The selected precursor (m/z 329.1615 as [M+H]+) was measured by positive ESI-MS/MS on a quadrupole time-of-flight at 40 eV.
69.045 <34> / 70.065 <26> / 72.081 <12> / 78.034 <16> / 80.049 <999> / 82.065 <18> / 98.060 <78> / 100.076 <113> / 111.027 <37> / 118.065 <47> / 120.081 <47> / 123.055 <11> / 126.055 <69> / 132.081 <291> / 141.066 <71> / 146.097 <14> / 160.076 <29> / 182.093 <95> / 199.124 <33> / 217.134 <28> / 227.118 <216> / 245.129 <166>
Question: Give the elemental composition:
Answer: C17H20N4O3
Question: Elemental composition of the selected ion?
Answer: C17H21N4O3+
Question: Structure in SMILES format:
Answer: Cc1noc(C2CC(O)CN2CC(=O)N2CCc3ccccc32)n1
